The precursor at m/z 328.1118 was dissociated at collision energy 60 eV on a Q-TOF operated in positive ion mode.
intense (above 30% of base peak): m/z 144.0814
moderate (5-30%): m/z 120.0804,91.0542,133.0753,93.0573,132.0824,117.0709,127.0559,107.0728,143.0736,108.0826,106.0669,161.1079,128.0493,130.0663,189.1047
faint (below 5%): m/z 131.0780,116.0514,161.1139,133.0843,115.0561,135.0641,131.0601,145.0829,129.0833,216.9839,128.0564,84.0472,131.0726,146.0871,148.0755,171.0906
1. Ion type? [M+H]+
2. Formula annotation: C17H17N3O2S
3. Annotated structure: O=C1CCC(C(=O)Nc2cccc(CSc3ccccn3)c2)N1
4. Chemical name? 5-oxo-N-{3-[(pyridin-2-ylsulfanyl)methyl]phenyl}pyrrolidine-2-carboxamide
